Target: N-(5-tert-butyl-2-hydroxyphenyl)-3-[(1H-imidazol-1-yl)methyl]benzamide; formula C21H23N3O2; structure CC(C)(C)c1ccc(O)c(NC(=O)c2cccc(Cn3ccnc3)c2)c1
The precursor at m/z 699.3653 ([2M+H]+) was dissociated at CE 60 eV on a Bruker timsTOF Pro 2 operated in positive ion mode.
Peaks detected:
s (>30%): [226.0862,350.1872]
m (5-30%): [282.1501]
w (<5%): [118.0405,185.0706,294.1228]
CCS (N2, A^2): 263.5
